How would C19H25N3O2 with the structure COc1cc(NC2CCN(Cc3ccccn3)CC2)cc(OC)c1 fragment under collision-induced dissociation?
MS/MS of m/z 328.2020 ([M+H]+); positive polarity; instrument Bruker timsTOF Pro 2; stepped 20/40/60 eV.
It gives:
strong (>30%): 121.076 175.123 328.202
medium (5-30%): 68.050 92.050
weak (<5%): 82.066 83.073 94.065 106.066 117.058 118.065 130.065 131.071 132.081 143.075 144.081 146.084 146.098
CCS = 186.7
